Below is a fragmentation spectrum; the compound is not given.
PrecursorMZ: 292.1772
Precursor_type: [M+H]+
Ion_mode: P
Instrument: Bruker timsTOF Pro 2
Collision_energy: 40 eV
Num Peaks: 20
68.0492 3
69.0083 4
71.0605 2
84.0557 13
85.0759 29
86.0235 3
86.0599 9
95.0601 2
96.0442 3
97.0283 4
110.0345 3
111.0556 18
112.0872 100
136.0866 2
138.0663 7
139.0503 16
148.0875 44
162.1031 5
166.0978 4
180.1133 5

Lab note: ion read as [M+H]+, so M = 292.1772 - 1.0073 = 291.1699 Da.
Even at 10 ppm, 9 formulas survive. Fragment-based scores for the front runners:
C14H21N5O2 +1.4 ppm, 100%
C11H22FN5O3 -2.6 ppm, 85%
C9H22ClN9 +4.3 ppm, 79%
C12H20F3N5 +9.8 ppm, 73%
Preferred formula C14H21N5O2 -- +1.4 ppm, RDBE 7, strongest fragment support.
Annotated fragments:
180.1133 C9H14N3O+, loss of C5H8N2O
148.0875 C8H10N3+, loss of C6H12N2O2
139.0503 C6H7N2O2+, loss of C8H15N3
138.0663 C6H8N3O+, loss of C8H14N2O
112.0872 C5H10N3+, loss of C9H12N2O2
111.0556 C5H7N2O+, loss of C9H15N3O
86.0599 C4H8NO+, loss of C10H14N4O
85.0759 C4H9N2+, loss of C10H13N3O2
84.0557 C3H6N3+, loss of C11H16N2O2
Each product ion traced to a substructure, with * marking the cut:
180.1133 *CCCC(=O)Nc1cc(CC)n[nH]1
139.0503 *C(=O)CCCc1nc(*)no1
138.0663 *C(=O)Nc1cc(CC)n[nH]1
112.0872 *Nc1cc(CC)n[nH]1
Structure: CCCc1noc(CCCC(=O)Nc2cc(CC)n[nH]2)n1 (C14H21N5O2).
